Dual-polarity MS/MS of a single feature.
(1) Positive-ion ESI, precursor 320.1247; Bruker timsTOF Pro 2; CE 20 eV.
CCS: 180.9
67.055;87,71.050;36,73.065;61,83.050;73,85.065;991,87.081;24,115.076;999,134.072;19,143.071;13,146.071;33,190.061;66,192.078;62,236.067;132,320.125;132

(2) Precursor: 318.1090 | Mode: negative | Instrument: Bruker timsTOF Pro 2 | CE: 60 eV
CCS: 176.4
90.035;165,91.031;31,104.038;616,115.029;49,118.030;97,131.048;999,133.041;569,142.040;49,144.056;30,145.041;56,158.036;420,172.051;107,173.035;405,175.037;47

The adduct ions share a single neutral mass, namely 319.1174 from 320.1247 as [M+H]+; 319.1163 from 318.1090 as [M-H]-.
formula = C15H17N3O5
fragments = from the [M+H]+ precursor, 236.067 C10H10N3O4+; 115.076 C6H11O2+; 85.065 C5H9O+; 83.050 C5H7O+; 67.055 C5H7+
smiles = O=C(COCC1CCCO1)Nc1cccc(-c2noc(=O)[nH]2)c1
